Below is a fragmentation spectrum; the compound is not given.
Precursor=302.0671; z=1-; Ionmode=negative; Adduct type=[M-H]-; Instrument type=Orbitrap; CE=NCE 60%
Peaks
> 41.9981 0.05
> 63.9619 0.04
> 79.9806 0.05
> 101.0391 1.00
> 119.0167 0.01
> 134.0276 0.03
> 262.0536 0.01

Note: [M-H]- assumed; M = 302.0671 + 1.0073 = 303.0744 Da.
Elemental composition C13H15F2NO3S (+1.0 ppm, RDBE 6), picked from 25 formulas within 5 ppm.
So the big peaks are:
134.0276 C4H8NO2S-, loss of C9H6F2O
101.0391 C8H5-, loss of C5H9F2NO3S
79.9806 H2NO2S-, loss of C13H12F2O
63.9619 O2S-, loss of C13H14F2NO
41.9981 CNO-, loss of C12H14F2O2S; cyanate
Candidate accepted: CC1(S(=O)(=O)NC(=O)C(F)(F)Cc2ccccc2)CC1, C13H15F2NO3S.
